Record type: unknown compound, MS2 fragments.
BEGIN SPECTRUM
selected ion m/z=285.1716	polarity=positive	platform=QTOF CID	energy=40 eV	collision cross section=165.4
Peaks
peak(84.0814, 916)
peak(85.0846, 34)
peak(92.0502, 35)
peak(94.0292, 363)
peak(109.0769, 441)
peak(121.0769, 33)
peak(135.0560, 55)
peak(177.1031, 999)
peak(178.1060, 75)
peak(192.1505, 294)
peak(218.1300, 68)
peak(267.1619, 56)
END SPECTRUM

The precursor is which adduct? [M+H]+. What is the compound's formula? C16H20N4O. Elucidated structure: Cc1cccc(NCC2CCCN2C(=O)c2ccc[nH]2)n1.
